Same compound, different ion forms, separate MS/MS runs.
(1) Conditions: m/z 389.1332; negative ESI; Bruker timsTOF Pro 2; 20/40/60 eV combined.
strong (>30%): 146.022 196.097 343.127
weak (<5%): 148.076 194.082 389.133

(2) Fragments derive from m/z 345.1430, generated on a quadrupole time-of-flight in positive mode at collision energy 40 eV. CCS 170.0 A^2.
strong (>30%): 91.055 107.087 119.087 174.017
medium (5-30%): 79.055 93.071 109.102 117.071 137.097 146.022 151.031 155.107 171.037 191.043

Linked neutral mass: 344.1350 from 389.1332 as [M+HCOO]-; 344.1357 from 345.1430 as [M+H]+
{"formula": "C16H19F3N2O3", "fragments": "from the [M+HCOO]- precursor, 343.127 C16H18F3N2O3-; 196.097 C10H14NO3-; 146.022 C6H3F3N-", "smiles": "O=C(NCC12CCCC(CO)(CO1)C2)c1cccnc1C(F)(F)F"}
